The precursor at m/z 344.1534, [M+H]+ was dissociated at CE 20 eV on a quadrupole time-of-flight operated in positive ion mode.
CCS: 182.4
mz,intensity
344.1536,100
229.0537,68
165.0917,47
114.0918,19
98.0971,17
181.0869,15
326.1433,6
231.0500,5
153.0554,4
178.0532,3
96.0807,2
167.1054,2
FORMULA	C16H25NO5S
PRECURSOR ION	C16H26NO5S+
NEUTRAL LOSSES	H2O (water) to 326.1433
SMILES	CCOc1ccc(S(=O)(=O)N2CC(C)C(CO)C2)cc1OCC
